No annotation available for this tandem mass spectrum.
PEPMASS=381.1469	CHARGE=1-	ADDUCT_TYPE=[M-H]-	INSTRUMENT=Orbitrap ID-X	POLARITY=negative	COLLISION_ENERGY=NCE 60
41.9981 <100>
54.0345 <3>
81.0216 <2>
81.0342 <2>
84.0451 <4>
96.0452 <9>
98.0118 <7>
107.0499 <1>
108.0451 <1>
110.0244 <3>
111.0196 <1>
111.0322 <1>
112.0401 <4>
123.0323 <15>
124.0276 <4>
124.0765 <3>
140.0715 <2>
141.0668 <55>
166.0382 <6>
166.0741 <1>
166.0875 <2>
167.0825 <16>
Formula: C18H23FN2O6
Groups: carboxylic acid, amide, ketone, carbamate, benzene ring
Smiles: CC(C)C(NC(=O)OCc1ccccc1)C(=O)NC(CC(=O)O)C(=O)CF
